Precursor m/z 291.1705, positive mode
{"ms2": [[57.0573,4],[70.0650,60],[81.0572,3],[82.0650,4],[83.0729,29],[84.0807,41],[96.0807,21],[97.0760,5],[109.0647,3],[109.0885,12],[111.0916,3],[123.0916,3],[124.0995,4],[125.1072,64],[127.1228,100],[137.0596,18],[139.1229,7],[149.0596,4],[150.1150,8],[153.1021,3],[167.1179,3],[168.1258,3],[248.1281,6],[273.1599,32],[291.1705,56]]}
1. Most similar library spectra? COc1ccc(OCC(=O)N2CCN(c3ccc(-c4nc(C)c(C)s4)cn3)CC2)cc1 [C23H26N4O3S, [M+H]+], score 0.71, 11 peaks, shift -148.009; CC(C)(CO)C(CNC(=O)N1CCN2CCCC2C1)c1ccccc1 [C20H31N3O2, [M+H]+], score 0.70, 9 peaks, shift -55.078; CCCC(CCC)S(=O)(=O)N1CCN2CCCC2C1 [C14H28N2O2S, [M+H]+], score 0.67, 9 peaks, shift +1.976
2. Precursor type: [M+H]+
3. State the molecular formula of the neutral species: C16H22N2O3
4. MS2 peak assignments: 273.1599 C16H21N2O2+, 127.1228 C7H15N2+, 125.1072 C7H13N2+, 84.0807 C5H10N+, 70.0650 C4H8N+
5. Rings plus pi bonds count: 7
6. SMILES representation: COc1ccc(OCC(=O)N2CCN3CCCC3C2)cc1
7. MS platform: Orbitrap ID-X
8. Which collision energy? NCE 30
